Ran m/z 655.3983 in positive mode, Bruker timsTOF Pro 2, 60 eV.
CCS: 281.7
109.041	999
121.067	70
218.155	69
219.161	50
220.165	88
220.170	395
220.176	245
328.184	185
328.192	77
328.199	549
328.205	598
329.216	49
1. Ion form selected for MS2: [2M+H]+
2. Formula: C19H25N3O2
3. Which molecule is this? 4-[2-(4-methoxyphenyl)ethyl]-1-(3-methyl-1H-pyrazole-5-carbonyl)piperidine
4. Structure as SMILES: COc1ccc(CCC2CCN(C(=O)c3cc(C)n[nH]3)CC2)cc1
